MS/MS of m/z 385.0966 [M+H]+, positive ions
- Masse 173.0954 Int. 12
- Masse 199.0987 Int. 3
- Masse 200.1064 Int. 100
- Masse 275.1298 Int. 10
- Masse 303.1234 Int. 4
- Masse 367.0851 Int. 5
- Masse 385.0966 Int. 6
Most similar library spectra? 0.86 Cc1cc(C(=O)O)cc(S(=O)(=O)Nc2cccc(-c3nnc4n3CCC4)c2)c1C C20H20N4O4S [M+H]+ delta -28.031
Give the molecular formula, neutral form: C18H16N4O4S
Assign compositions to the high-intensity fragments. 367.0851 C18H15N4O3S+
Unsaturation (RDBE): 13
Predicted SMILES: c1cc(C(=O)O)cc(S(=O)(=O)Nc2cccc(-c3nnc4n3CCC4)c2)c1
MS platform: Bruker timsTOF Pro 2
CE: 40 eV
CCS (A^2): 184.3
